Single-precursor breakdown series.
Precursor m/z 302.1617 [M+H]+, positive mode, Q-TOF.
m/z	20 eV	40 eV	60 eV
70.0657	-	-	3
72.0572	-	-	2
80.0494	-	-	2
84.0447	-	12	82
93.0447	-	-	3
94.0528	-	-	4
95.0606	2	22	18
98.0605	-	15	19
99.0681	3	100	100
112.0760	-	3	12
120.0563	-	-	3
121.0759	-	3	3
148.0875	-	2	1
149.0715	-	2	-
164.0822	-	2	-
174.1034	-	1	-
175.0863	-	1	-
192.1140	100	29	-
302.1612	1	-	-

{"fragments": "192.1140 C10H14N3O+; 112.0760 C6H10NO+; 98.0605 C5H8NO+; 95.0606 C5H7N2+; 84.0447 C4H6NO+", "formula": "C15H19N5O2", "smiles": "C(c1ncccn1)N1CCOC(C)C1c1nc(C2CC2)no1"}
